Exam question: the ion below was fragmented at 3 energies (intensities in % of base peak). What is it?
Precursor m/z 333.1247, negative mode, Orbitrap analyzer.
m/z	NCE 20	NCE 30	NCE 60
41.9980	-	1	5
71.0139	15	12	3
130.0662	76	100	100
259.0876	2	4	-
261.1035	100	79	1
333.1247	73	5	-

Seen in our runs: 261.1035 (C17H13N2O-) tops the low-energy scan, 130.0662 (C9H8N-) tops the high-energy scan.
{"adduct": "[M-H]-", "formula": "C20H18N2O3", "name": "3-[1-(2-methyl-1H-indol-3-yl)-3-oxo-1,3-dihydro-2H-isoindol-2-yl]propanoic acid", "smiles": "Cc1[nH]c2ccccc2c1C1c2ccccc2C(=O)N1CCC(=O)O"}
